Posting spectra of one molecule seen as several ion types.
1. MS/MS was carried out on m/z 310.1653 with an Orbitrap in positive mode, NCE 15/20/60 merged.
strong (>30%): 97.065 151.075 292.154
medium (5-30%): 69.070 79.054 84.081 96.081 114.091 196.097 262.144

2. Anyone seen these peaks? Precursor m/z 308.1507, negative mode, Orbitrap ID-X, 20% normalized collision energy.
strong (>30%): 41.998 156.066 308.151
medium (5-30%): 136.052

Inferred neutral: 309.1580 from 310.1653 as [M+H]+, 309.1580 from 308.1507 as [M-H]-
Q: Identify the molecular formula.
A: C16H23NO5
Q: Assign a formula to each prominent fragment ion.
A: from the [M+H]+ precursor, 292.154 C16H22NO4+, 262.144 C15H20NO3+, 151.075 C9H11O2+, 114.091 C6H12NO+, 97.065 C6H9O+
Q: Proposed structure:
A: C1(O)(CNC(=O)Cc2ccc(OC)c(OC)c2)CCOCC1
